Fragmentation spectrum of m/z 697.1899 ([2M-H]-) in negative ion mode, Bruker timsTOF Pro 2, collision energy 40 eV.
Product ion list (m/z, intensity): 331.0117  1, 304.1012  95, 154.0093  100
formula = C17H19NO5S
smiles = OC(=O)Cc1ccc(S(=O)(=O)N(CC)c2cccc(OC)c2)cc1
name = 2-{4-[ethyl(3-methoxyphenyl)sulfamoyl]phenyl}acetic acid
